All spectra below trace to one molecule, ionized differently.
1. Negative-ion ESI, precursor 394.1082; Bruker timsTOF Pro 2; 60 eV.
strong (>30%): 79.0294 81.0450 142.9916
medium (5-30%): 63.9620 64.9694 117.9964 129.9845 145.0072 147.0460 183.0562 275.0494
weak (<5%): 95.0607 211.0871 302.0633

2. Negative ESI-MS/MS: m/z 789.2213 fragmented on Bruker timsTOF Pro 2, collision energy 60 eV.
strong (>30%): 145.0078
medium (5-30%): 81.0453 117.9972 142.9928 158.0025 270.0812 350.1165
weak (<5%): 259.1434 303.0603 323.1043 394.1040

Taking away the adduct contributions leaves 395.1155 from 394.1082 as [M-H]-; 395.1143 from 789.2213 as [2M-H]-.
formula	C17H21N3O6S
fragments	from the [M-H]- precursor, 142.9916 C4H3N2O2S-, 129.9845 C3H2N2O2S-, 117.9964 C3H4NO2S-, 81.0450 C4H5N2-, 79.0294 C4H3N2-
smiles	COc1ccc(C2CCCN2S(=O)(=O)c2cnn(CC(=O)O)c2)c(OC)c1
